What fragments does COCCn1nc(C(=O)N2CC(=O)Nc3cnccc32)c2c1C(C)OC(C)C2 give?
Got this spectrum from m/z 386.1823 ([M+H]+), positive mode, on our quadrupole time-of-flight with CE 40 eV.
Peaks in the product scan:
237.1238: 100 <C12H17N2O3+>
193.0980: 23 <C10H13N2O2+>
179.0820: 9 <C9H11N2O2+>
135.0561: 9 <C7H7N2O+>
Ion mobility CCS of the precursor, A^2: 198.4
